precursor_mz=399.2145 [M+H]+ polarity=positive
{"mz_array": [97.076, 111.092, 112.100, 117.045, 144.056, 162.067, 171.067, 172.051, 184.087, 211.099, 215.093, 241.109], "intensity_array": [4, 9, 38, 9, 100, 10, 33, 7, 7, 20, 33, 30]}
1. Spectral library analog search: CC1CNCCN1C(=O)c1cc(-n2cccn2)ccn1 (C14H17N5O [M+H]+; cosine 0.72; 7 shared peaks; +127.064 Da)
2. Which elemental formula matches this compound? C20H26N6O3
3. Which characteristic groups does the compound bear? amide; tertiary amine; pyridine; piperazine; morpholine; imidazole
4. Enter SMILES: CC(C(=O)N1CCOCC1)N1CCN(C(=O)c2cc(-n3ccnc3)ccn2)CC1
5. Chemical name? 2-{4-[4-(1H-imidazol-1-yl)pyridine-2-carbonyl]piperazin-1-yl}-1-(morpholin-4-yl)propan-1-one
6. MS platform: Bruker timsTOF Pro 2
7. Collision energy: 60 eV
8. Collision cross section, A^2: 207.0
